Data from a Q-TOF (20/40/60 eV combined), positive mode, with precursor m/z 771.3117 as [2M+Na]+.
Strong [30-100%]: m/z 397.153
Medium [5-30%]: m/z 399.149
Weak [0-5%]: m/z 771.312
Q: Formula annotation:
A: C18H23ClN6O
Q: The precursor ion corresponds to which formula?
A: C36H46Cl2N12NaO2+
Q: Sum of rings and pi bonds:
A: 10
